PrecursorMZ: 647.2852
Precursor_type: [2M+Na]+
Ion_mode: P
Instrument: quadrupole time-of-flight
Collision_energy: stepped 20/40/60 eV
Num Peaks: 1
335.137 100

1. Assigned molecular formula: C18H20N2O3
2. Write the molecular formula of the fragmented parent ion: C36H40N4NaO6+
